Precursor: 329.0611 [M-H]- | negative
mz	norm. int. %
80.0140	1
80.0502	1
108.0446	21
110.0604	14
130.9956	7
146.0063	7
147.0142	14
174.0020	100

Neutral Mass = 330.0674
Candidate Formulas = C13H15FN2O5S (-0.6 ppm), C16H14N2O4S (+2.9 ppm), C13H12F2N2O6 (+6.2 ppm), C17H15O5P (+8.1 ppm), C13H10N6O5 (-8.8 ppm); 93 CHNOPSFCl formulas within 10 ppm
Formula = C16H14N2O4S
Precursor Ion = C16H13N2O4S-
Fragments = 174.0020 C9H4NOS-, 146.0063 C8H4NS-, 130.9956 C8H3S-, 110.0604 C6H8NO-, 108.0446 C6H6NO-
Smiles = N#CC1(C(=O)Nc2ccc3sc(C(=O)O)cc3c2)CCOCC1
Instrument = Bruker timsTOF Pro 2
Collision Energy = 60 eV
Ccs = 181.4
